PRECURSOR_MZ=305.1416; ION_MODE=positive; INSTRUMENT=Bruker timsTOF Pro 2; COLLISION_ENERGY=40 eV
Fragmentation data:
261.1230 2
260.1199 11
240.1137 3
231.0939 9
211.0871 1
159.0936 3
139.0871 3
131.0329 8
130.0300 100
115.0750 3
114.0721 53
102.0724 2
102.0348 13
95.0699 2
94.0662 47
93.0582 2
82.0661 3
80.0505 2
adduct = [M+H]+
neutral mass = 304.1336
precursor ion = C15H18FN4O2+
fragments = 260.1199 C14H15FN3O+, 114.0721 C6H9FN+, 102.0348 C4H5FNO+
neutral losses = CH3NO (formamide (or NH3 + CO)) to 260.1199
formula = C15H17FN4O2
rdbe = 9
groups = amide; tertiary amine; nitrile; benzene ring; pyrrolidine
name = N-{[(2S,4S)-1-(carbamoylmethyl)-4-fluoropyrrolidin-2-yl]methyl}-4-cyanobenzamide
smiles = N#Cc1ccc(C(=O)NCC2CC(F)CN2CC(N)=O)cc1
